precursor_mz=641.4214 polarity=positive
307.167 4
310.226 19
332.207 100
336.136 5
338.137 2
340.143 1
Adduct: [2M+Na]+
Formula: C15H27N5O2
Precursor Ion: C30H54N10NaO4+
Fragments: 332.207 C15H27N5NaO2+
Instrument: Bruker timsTOF Pro 2
Collision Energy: 20 eV
Ccs: 252.7
